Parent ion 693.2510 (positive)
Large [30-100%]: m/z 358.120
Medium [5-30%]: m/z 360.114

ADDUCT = [2M+Na]+
NEUTRAL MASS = 335.1304
FORMULA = C16H21N3O3S
INSTRUMENT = Bruker timsTOF Pro 2
COLLISION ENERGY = 40 eV
CCS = 248.6
